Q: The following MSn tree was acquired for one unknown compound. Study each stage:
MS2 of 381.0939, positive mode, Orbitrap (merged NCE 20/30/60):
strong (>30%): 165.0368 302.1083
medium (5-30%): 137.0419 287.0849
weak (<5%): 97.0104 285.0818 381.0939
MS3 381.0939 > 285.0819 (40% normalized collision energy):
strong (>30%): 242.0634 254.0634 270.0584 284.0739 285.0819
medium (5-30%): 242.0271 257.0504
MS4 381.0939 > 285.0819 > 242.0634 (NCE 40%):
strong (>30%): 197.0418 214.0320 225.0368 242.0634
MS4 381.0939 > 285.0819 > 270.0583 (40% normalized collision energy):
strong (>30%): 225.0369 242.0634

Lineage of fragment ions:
C17H21N2O4S2+ -(CH6NO2S)-> C16H15NO2S+ -(C2H3O)-> C14H12NOS+
C17H21N2O4S2+ -(CH6NO2S)-> C16H15NO2S+ -(CH3)-> C15H12NO2S+
Question: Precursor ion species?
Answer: [M+H]+
Question: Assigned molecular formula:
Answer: C17H20N2O4S2
Question: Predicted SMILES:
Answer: c1(NC(=O)c2csc3c2CCCC3)ccc(OC)c(NS(C)(=O)=O)c1
